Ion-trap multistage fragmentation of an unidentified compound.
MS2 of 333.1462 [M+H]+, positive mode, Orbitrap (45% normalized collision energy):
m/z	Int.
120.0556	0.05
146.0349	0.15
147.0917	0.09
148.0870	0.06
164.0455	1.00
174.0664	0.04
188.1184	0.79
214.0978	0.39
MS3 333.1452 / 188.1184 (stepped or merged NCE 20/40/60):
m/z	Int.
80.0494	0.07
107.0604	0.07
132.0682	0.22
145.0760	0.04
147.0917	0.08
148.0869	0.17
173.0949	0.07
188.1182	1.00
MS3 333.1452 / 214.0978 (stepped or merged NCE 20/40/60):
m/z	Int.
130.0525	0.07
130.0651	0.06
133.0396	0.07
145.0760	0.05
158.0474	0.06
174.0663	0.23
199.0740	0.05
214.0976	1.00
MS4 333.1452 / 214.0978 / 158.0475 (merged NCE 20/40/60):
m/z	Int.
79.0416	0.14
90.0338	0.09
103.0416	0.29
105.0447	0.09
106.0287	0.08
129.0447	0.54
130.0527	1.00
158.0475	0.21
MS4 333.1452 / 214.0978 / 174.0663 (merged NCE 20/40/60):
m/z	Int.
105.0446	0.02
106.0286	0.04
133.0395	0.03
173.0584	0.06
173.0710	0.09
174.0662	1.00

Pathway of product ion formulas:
C18H17N6O+, minus C7H3N3O gives C11H14N3+
C18H17N6O+, minus C6H5N3 gives C12H12N3O+, minus C3H4 gives C9H8N3O+
{"formula": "C18H16N6O", "smiles": "Cc1cc(C)n(-c2ccc(NC(=O)c3[nH]nc4ncccc34)cc2)n1"}
